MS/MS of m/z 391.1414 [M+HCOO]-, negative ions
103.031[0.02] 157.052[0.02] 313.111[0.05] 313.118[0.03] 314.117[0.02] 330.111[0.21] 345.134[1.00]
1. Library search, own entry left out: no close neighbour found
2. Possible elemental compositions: C12H20ClFN8O (-0.2 ppm), C20H18N4O2 (+0.6 ppm), C13H18N10S (-1.3 ppm); 72 CHNOPSFCl formulas within 10 ppm
3. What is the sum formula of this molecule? C20H18N4O2
4. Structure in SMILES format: COc1ccc2ccccc2c1CNC(=O)c1ccc2nnc(C)n2c1
5. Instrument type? Bruker timsTOF Pro 2
6. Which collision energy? 20 eV
7. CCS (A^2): 192.7
